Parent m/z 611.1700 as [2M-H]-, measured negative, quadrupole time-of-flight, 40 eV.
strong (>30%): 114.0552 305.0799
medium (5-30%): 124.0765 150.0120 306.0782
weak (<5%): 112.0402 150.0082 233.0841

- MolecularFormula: C14H15ClN4O2
- Annotation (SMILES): c1(-n2cc(CN3CCCC3C(=O)O)nn2)ccc(Cl)cc1
- Identified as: 1-{[1-(4-chlorophenyl)-1H-1,2,3-triazol-4-yl]methyl}pyrrolidine-2-carboxylic acid
